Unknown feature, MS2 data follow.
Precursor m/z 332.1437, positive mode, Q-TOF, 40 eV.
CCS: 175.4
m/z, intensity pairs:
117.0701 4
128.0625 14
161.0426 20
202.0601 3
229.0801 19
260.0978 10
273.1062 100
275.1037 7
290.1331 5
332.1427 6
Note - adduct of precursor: [M+H]+. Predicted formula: C17H21N3O2S. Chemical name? N-(2-{4-[2-(morpholin-4-yl)-1,3-thiazol-4-yl]phenyl}ethyl)acetamide. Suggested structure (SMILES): CC(=O)NCCc1ccc(-c2csc(N3CCOCC3)n2)cc1.
